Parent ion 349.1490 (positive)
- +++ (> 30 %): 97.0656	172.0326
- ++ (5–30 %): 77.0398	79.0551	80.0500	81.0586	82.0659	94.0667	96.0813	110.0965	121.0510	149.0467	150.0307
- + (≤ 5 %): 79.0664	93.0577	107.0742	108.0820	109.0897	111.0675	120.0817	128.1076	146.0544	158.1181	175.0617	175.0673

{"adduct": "[M+H]+", "candidate_formulas": "C14H19F3N4O3 (+2.3 ppm), C14H28ClF2O3P (-4.4 ppm), C10H26FN4O4PS (+6.0 ppm); 70 CHNOPSFCl formulas within 10 ppm", "formula": "C14H19F3N4O3", "fragments": "158.1181 C8H16NO2+; 121.0510 C5H5N4+; 110.0965 C7H12N+; 97.0656 C6H9O+; 96.0813 C6H10N+; 82.0659 C5H8N+; 80.0500 C5H6N+", "smiles": "Cn1cc(NC(=O)N2CCOC3(CCOCC3)C2)c(C(F)(F)F)n1", "instrument": "Bruker timsTOF Pro 2", "collision_energy": "60 eV", "ccs": "176.2"}
